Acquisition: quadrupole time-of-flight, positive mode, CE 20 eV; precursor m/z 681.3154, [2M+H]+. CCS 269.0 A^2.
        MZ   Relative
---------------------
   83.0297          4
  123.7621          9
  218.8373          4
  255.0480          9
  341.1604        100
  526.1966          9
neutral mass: 340.1535
formula: C18H20N4O3
fragments: 341.1604 C18H21N4O3+
